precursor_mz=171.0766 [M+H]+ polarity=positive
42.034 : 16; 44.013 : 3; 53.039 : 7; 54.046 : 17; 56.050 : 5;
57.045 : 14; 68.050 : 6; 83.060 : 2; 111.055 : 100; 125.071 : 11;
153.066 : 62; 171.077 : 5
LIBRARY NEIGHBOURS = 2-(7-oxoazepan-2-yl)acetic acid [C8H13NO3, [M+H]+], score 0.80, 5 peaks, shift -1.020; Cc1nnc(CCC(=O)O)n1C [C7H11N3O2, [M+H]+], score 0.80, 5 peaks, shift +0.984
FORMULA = C7H10N2O3
PRECURSOR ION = C7H11N2O3+
FRAGMENTS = 153.066 C7H9N2O2+; 111.055 C5H7N2O+; 54.046 C4H6+
GROUPS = carboxylic acid; lactam
SMILES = CC1=NNC(=O)C1CCC(=O)O
INSTRUMENT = Orbitrap ID-X, MSn scans merged into one pseudo-MS2
COLLISION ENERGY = stepped or merged NCE 20/30/40/60
